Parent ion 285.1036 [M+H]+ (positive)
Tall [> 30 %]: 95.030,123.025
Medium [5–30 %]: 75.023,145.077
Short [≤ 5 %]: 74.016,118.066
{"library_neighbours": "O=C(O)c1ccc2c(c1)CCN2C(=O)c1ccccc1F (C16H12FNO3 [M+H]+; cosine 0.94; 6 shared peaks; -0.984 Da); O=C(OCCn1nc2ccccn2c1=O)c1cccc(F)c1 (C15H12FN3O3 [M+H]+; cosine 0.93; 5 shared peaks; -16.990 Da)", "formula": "C16H13FN2O2", "fragments": "123.025 C7H4FO+; 95.030 C6H4F+; 75.023 C6H3+", "smiles": "O=C1NCCN(C(=O)c2ccc(F)cc2)c2ccccc21", "name": "1-(4-fluorobenzoyl)-2,3,4,5-tetrahydro-1H-1,4-benzodiazepin-5-one", "instrument": "Bruker timsTOF Pro 2", "collision_energy": "20/40/60 eV combined", "ccs": "160.9"}
